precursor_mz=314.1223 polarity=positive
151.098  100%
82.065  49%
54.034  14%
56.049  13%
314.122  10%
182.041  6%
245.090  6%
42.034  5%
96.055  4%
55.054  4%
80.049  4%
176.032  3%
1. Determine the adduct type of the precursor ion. [M+H]+
2. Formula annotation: C13H14F3N5O
3. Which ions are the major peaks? 182.041 C9H6F2NO+; 151.098 C7H11N4+; 82.065 C5H8N+; 56.049 C3H6N+; 54.034 C3H4N+
4. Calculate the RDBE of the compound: 8
5. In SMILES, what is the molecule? FC(F)(F)c1cc(OC2CN(CCn3nccn3)C2)ccn1
6. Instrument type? Orbitrap ID-X
7. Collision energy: merged NCE 15/20/60
